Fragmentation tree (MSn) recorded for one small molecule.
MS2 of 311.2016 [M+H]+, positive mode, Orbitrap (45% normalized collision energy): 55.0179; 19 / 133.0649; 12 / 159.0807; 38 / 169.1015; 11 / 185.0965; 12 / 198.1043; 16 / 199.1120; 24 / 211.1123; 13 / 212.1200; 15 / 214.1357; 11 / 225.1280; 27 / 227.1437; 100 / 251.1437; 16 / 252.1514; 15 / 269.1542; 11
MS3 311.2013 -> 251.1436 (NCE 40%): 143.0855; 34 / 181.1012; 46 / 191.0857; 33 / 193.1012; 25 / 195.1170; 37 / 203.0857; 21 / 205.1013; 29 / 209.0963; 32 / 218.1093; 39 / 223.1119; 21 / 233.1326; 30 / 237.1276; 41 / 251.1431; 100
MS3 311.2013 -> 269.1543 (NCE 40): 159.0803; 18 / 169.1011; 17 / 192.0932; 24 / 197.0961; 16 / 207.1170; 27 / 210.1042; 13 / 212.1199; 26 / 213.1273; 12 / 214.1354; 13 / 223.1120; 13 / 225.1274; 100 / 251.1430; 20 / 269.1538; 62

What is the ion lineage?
C21H27O2+ -(C3H8O)-> C18H19O+
C21H27O2+ -(C3H6)-> C18H21O2+
From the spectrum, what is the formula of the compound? C21H26O2. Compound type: Steroids and steroid derivatives / Estrane steroids. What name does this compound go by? Altrenogest. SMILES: C=CCC1(O)CCC2C3CCC4=CC(=O)CCC4=C3C=CC21C.
